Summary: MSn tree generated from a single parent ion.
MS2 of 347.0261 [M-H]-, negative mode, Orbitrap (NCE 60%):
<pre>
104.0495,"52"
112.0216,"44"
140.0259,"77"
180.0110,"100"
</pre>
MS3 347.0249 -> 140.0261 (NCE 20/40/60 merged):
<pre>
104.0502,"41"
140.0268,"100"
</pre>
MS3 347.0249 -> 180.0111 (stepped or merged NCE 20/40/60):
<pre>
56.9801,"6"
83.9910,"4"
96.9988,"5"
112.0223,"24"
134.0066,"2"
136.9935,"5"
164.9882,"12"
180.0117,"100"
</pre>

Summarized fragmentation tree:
C16H12ClN2O3S- -(C8H6ClNO)-> C8H6NO2S-
{"formula": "C16H13ClN2O3S", "smiles": "Cc1ccc(NC(=O)c2c(O)c3sccc3n(C)c2=O)c(Cl)c1"}
